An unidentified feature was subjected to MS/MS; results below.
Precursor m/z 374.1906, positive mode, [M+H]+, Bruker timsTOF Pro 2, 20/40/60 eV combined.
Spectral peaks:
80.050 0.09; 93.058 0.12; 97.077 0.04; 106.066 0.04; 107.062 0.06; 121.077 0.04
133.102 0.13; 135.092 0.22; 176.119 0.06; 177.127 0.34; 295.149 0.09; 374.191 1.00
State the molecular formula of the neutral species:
C20H27N3O2S
What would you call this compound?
1-[(pyridin-4-yl)methyl]-4-(2,3,5,6-tetramethylbenzenesulfonyl)piperazine
Resolved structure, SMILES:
Cc1cc(C)c(C)c(S(=O)(=O)N2CCN(Cc3ccncc3)CC2)c1C
